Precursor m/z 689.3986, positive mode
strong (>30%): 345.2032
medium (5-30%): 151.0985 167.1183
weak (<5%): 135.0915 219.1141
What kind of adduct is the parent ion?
[2M+H]+
What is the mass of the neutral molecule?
344.1961
Molecular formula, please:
C17H24N6O2
Write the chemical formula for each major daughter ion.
345.2032 C17H25N6O2+, 167.1183 C9H15N2O+, 151.0985 C7H11N4+
Q: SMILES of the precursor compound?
c1ccnc(CN(CCOC)C(=O)C2Cn3c(C)nnc3CN2C)c1
Instrument:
Bruker timsTOF Pro 2
Collision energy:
20/40/60 eV combined
CCS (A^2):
276.4
